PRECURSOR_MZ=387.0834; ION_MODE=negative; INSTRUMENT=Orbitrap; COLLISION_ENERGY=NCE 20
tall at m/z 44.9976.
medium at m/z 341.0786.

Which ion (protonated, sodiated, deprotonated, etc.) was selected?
[M+HCOO]-
Possible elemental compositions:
C18H18N2OS2 (-2.5 ppm), C13H21F2O4PS (-4.2 ppm), C14H21ClF2O3S (-4.7 ppm); 54 CHNOPSFCl formulas within 5 ppm
Best-fit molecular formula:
C18H18N2OS2
Major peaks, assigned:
341.0786 C18H17N2OS2-
Characteristic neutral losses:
CH2O2 (formic acid from the adduct) to 341.0786
Predicted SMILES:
Cc1ccsc1CCC(=O)NCc1ccnc(-c2ccsc2)c1
